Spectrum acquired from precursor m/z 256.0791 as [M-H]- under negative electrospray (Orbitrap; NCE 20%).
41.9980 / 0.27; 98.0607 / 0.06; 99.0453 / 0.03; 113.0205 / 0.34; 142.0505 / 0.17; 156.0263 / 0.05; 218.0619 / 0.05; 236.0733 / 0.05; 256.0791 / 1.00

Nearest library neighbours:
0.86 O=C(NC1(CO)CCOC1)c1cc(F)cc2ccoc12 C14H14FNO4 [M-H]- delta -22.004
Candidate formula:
C12H13F2NO3
Notes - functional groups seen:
carboxylic acid; amide; benzene ring; aryl fluoride
SMILES:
O=C(O)CCCCNC(=O)c1cc(F)ccc1F
